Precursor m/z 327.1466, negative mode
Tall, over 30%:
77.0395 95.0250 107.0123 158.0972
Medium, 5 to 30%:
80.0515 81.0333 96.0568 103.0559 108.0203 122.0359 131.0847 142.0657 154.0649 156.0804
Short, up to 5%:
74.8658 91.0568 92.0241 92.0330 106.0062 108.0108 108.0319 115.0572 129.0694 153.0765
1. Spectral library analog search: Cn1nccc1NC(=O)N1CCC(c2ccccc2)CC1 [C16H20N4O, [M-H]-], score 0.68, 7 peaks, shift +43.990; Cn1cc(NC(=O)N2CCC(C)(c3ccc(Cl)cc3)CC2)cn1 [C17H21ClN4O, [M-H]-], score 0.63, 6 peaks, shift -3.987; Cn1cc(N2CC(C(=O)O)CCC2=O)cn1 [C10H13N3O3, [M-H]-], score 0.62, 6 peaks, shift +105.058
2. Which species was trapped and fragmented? [M-H]-
3. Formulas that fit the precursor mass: C17H20N4O3 (+1.0 ppm), C14H29FO3S2 (-1.0 ppm), C14H26F2O4S (+5.8 ppm), C12H26F2N4S2 (-8.6 ppm); 45 CHNOPSFCl formulas within 10 ppm
4. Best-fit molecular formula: C17H20N4O3
5. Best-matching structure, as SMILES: Cn1cc(NC(=O)N2CCC(c3ccccc3C(=O)O)CC2)cn1
6. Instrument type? Bruker timsTOF Pro 2
7. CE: 60 eV
8. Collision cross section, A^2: 173.5
